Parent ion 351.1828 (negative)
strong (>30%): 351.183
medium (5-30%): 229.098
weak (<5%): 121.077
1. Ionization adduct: [M-H]-
2. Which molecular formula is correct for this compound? C20H24N4O2
3. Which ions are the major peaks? 229.098 C13H13N2O2-, 121.077 C7H9N2-
4. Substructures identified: amide, benzene ring, pyrazole
5. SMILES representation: c1cc(C)c(NC(=O)c2cnn3c2CCCC3)cc1C(=O)NCC1CC1
6. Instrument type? Orbitrap ID-X
7. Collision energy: NCE 20%
